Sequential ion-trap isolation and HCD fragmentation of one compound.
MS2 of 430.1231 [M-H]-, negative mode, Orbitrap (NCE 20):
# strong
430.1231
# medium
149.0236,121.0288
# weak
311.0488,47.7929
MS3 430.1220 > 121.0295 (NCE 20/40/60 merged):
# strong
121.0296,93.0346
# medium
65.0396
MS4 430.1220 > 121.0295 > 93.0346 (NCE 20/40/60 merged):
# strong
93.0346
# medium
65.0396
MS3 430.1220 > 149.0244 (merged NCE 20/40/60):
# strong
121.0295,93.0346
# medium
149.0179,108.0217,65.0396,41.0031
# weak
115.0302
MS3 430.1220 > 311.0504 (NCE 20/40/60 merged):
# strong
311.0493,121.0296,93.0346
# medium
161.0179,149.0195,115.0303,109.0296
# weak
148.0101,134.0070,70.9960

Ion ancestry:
C24H20N3O3S- -(C17H15N3OS)-> C7H5O2- -(CO)-> C6H5O-
C24H20N3O3S- -(C16H15N3S)-> C8H5O3-
What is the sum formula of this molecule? C24H21N3O3S
Q: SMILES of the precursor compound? N#Cc1c(NC(=O)C2COc3ccccc3O2)sc2c1CCN(Cc1ccccc1)C2
